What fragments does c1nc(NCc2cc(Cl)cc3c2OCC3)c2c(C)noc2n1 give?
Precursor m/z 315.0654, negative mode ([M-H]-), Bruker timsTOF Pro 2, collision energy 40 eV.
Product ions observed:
strong (>30%): 148.0396
medium (5-30%): 147.0316 [C6H3N4O-] 161.0471 [C7H5N4O-]
weak (<5%): 93.0221 106.0414 [C5H4N3-] 133.0519 [C6H5N4-]
Ion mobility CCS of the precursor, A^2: 175.8
